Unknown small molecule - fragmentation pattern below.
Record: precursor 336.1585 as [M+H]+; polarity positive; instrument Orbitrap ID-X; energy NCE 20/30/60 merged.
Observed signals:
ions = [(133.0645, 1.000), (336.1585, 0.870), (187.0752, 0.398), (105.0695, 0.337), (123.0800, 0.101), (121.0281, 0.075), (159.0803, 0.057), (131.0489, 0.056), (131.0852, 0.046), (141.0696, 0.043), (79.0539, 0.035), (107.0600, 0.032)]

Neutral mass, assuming [M+H]+: 336.1585 - 1.0073 = 335.1512 Da.
Within 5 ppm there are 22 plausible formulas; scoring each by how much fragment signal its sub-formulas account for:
C15H22N5O2P +0.3 ppm, 100%
C14H18FN7O2 +1.9 ppm, 100%
C21H21NO3 -2.7 ppm, 99%
Parsimony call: C21H21NO3 (-2.7 ppm, RDBE 12) beats C15H22N5O2P, which covers the fragments equally but needs more heteroatom kinds.
Proposed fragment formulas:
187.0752 C12H11O2+, loss of C9H11NO
159.0803 C11H11O+, loss of C10H11NO2
133.0645 C9H9O+, loss of C12H13NO2
131.0852 C10H11+, loss of C11H11NO3
131.0489 C9H7O+, loss of C12H15NO2
121.0281 C7H5O2+, loss of C14H17NO
105.0695 C8H9+, loss of C13H13NO3
Each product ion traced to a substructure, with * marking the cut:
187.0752 *CCC1(C*)CC(=O)c2ccccc2O1
133.0645 *C(=O)c1cc(C)ccc1C
131.0489 *C(=O)c1cc(C)ccc1C
121.0281 *Oc1ccccc1C(*)=O
Spectrum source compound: Cc1ccc(C)c(C(=O)N2CCC3(CC(=O)c4ccccc4O3)C2)c1, C21H21NO3.
